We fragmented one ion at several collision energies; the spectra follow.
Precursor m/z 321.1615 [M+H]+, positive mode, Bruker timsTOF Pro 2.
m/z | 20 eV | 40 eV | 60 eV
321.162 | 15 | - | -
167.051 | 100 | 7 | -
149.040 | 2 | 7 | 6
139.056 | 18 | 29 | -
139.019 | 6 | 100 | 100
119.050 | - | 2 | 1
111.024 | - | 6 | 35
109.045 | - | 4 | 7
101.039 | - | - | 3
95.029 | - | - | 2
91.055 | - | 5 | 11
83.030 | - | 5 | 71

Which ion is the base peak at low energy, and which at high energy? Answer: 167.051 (C9H8FO2+) and 139.019 (C7H4FO2+), respectively.
Q: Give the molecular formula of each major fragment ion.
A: 167.051 C9H8FO2+; 139.056 C8H8FO+; 139.019 C7H4FO2+; 111.024 C6H4FO+; 91.055 C7H7+; 83.030 C5H4F+
Q: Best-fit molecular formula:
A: C17H21FN2O3
Q: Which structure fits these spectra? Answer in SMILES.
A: CCOc1c(F)cccc1C(=O)N1CCCC2C(=O)N(C)CC21
Q: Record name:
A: (4aR,7aS)-1-(2-ethoxy-3-fluorobenzoyl)-6-methyl-octahydro-1H-pyrrolo[3,4-b]pyridin-5-one
